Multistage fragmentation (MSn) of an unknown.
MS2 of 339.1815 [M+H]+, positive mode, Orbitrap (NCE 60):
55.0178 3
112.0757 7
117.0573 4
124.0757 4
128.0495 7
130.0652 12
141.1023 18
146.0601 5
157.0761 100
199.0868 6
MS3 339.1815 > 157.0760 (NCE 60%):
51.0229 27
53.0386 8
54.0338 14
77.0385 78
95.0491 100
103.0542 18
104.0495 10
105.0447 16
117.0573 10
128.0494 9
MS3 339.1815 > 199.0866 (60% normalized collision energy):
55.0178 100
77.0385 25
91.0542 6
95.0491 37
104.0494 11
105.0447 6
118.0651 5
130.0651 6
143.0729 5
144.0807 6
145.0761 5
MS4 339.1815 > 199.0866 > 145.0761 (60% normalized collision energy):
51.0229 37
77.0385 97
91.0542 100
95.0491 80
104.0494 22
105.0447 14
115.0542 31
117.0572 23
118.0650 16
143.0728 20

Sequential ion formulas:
C19H23N4O2+ -(C9H14N2O2)-> C10H9N2+
C19H23N4O2+ -(C7H12N2O)-> C12H11N2O+ -(C3H2O)-> C9H9N2+
Q: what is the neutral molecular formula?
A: C19H22N4O2
Q: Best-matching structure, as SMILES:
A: O=C1CC2(CCN(C(=O)CCc3cnn(-c4ccccc4)c3)C2)CN1
